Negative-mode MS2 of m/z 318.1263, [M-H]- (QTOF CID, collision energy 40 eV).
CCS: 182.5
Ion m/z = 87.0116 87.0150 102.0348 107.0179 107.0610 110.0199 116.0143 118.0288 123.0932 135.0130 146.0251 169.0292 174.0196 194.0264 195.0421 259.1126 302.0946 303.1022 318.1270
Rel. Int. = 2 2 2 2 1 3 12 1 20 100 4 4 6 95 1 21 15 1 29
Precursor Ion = C16H17FN3O3-
Formula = C16H18FN3O3
Name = methyl 2-fluoro-4-[1-methyl-3-(propan-2-yl)-1H-pyrazole-5-amido]benzoate
Smiles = COC(=O)c1ccc(NC(=O)c2cc(C(C)C)nn2C)cc1F
